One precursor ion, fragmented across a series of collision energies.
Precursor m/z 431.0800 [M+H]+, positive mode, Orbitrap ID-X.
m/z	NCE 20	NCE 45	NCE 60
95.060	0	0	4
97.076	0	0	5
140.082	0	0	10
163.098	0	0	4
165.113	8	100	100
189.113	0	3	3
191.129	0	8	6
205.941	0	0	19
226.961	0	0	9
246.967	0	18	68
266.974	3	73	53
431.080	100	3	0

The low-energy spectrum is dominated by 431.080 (C16H19BrF3N6+), the high-energy spectrum by 165.113 (C8H13N4+).
Question: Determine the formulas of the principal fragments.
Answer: 266.974 C8H7BrF3N2+; 246.967 C8H6BrF2N2+; 205.941 C6H3BrF2N+; 165.113 C8H13N4+
Question: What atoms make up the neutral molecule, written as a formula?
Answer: C16H18BrF3N6
Question: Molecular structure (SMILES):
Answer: CN(C)c1ccnc(N2CCN(c3ncc(Br)cc3C(F)(F)F)CC2)n1
